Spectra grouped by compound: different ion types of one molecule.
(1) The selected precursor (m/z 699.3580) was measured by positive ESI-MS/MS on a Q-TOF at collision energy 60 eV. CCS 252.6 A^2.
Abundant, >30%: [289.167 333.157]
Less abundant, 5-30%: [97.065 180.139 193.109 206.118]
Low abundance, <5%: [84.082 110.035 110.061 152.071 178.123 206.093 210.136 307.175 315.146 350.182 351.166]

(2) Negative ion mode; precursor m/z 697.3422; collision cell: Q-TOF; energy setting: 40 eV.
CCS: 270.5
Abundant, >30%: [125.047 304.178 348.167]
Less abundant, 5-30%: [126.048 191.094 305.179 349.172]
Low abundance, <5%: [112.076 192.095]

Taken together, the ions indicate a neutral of 349.1754 from 699.3580 as [2M+H]+, 349.1747 from 697.3422 as [2M-H]-.
formula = C16H23N5O4
fragments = from the [2M+H]+ precursor, 289.167 C15H21N4O2+, 206.118 C12H16NO2+, 193.109 C9H13N4O+, 180.139 C11H18NO+, 97.065 C6H9O+
smiles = CC1(C)CC1(C(=O)O)C(=O)N1CCC(n2cnc(C(N)=O)c2N)CC1
